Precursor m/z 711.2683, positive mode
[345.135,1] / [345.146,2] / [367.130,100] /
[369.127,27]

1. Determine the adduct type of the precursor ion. [2M+Na]+
2. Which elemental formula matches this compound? C18H21ClN4O
3. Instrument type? Bruker timsTOF Pro 2
4. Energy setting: 40 eV
5. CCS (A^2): 250.4
